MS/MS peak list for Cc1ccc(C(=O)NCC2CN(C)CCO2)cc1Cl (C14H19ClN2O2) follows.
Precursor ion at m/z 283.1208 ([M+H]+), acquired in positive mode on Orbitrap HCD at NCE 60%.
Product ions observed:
<5%: m/z 44.0494 [C2H6N+]; 45.0334 [C2H5O+]; 71.0727 [C4H9N+]; 88.0754 [C4H10NO+]; 96.0805 [C6H10N+]; 98.9993; 139.0307
5-30%: m/z 58.0649 [C3H8N+]; 70.0648 [C4H8N+]; 86.0961 [C5H12N+]; 89.0383 [C7H5+]; 114.0911 [C6H12NO+]; 143.0256; 153.0217
>30%: m/z 125.0150 [C7H6Cl+]; 153.0098 [C8H6ClO+]
